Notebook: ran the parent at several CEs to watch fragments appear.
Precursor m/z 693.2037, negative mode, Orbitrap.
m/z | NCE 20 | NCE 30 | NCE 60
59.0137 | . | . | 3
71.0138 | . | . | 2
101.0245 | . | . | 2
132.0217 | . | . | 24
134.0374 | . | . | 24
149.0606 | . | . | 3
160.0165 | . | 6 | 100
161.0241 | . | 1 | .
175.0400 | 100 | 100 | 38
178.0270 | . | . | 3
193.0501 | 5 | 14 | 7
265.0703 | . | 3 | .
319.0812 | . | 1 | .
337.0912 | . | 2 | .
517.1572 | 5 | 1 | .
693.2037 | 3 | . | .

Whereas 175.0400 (C10H7O3-) is the most intense fragment under gentle conditions, 160.0165 (C9H4O3-) prevails under harsh ones.
How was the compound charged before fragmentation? [M-H]-. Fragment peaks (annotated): 193.0501 C10H9O4-; 175.0400 C10H7O3-; 160.0165 C9H4O3-; 134.0374 C8H6O2-; 132.0217 C8H4O2-. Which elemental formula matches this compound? C32H38O17. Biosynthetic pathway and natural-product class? Shikimates and Phenylpropanoids / Phenylpropanoids (C6-C3). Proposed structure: COc1cc(C=CC(=O)OCC2OC(CO)(OC3OC(CO)C(O)C(O)C3O)C(OC(=O)C=Cc3ccc(O)c(OC)c3)C2O)ccc1O. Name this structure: helonioside A.
